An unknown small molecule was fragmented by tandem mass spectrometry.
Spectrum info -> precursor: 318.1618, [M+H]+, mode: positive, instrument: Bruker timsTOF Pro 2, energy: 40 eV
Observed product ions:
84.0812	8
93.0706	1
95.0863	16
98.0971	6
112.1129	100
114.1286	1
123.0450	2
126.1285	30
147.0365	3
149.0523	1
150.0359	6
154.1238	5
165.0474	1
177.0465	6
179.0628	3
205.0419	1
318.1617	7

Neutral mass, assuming [M+H]+: 318.1618 - 1.0073 = 317.1545 Da.
Tolerance 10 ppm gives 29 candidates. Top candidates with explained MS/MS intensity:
C18H24NO2P +0.2 ppm, 93%
C17H20FN3O2 +1.8 ppm, 97%
C15H25FNO3P -3.4 ppm, 92%
C10H17F2N9O +6.7 ppm, 97%
C12H23N5O3S +7.5 ppm, 96%
Although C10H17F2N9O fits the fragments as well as C17H20FN3O2 does, the formula is C17H20FN3O2 (+1.8 ppm, RDBE 9).
Proposed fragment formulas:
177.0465 C9H6FN2O+, loss of C8H15NO
126.1285 C8H16N+, loss of C9H5FN2O2
112.1129 C7H14N+, loss of C10H7FN2O2
95.0863 C7H11+, loss of C10H10FN3O2
84.0812 C5H10N+, loss of C12H11FN2O2; tetrahydropyridinium (piperidine type)
Fragment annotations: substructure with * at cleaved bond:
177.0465 *Cn1cnc2c(F)cccc2c1=O
112.1129 *N1CCCCC1CC
95.0863 *CCCCC(*)CC
84.0812 *C1CCCCN1*
In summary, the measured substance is CCC1CCCCN1C(=O)Cn1cnc2c(F)cccc2c1=O, of composition C17H20FN3O2.
